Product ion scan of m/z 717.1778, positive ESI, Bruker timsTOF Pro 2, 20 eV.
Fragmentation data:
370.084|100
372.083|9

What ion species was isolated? [2M+Na]+. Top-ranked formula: C16H17N3O4S.
